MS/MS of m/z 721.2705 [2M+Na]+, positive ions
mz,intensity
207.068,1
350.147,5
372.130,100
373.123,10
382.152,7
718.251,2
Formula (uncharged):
C18H18F3N3O
Which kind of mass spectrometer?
Bruker timsTOF Pro 2
Which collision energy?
20 eV
CCS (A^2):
254.7
